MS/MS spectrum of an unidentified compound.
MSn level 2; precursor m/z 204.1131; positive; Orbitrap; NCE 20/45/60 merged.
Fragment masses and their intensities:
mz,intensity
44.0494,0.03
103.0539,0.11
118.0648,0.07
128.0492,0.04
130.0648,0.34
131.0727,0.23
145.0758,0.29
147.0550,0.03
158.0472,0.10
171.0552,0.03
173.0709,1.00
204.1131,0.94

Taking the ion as [M+H]+, the neutral mass is 204.1131 - 1.0073 = 203.1058 Da.
Exactly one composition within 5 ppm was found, C11H13N3O, at -0.2 ppm and RDBE 7.
My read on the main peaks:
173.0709 C10H9N2O+, loss of methylamine (CH5N)
158.0472 C9H6N2O+, loss of C2H8N
145.0758 C9H9N2+, loss of C2H5NO
44.0494 C2H6N+, loss of C9H8N2O
Substructure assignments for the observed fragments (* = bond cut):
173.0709 *C1Cc2cccc3[nH]c(=O)n(c23)C1
158.0472 *Cc1cccc2[nH]c(=O)n(C*)c12
The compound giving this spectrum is Sumanirole, C11H13N3O, SMILES c1ccc2c3c1[nH]c(=O)n3CC(NC)C2.
Stereoisomers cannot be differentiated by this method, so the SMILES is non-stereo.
